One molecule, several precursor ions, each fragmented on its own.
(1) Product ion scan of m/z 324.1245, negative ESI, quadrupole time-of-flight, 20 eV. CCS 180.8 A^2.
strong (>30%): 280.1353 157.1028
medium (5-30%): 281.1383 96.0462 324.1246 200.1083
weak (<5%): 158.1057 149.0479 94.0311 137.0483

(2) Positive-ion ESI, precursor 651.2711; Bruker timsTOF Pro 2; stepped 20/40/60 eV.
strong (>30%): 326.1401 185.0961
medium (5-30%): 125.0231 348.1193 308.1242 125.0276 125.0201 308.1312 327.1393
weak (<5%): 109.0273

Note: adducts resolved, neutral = 325.1318 from 324.1245 as [M-H]-, 325.1319 from 651.2711 as [2M+H]+.
Question: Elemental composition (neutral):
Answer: C19H19NO4
Question: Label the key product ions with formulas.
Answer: from the [M-H]- precursor, 280.1353 C18H18NO2-; 200.1083 C13H14NO-; 157.1028 C12H13-; 96.0462 C5H6NO-
Question: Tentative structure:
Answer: O=C(O)c1ccc(CNC(=O)C2CC23CCCc2ccccc23)o1
